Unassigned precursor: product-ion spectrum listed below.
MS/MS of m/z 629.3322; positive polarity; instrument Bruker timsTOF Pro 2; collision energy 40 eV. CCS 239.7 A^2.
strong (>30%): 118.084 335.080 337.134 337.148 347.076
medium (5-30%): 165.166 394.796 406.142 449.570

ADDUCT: [2M+H]+
FORMULA: C18H22N2O3
NAME: 3-[(3RS,4RS)-4-methoxyoxolan-3-yl]-1-[(1R)-1-(naphthalen-1-yl)ethyl]urea
SMILES: C(=O)(NC(C)c1cccc2ccccc12)NC1COCC1OC
